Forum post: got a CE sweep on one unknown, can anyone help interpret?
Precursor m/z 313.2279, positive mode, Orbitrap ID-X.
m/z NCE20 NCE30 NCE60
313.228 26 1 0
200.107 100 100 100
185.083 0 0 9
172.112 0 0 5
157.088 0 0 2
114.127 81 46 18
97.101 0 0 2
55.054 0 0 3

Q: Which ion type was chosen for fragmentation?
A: [M+H]+
Q: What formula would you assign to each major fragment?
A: 200.107 C13H14NO+, 114.127 C7H16N+
Q: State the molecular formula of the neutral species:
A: C20H28N2O
Q: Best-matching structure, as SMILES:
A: CCc1ccc2[nH]c(C)c(CN3CCCCC3CC)c(=O)c2c1
Q: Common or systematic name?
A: 6-ethyl-3-[(2-ethyl-1-piperidinyl)methyl]-2-methyl-4-quinolinol
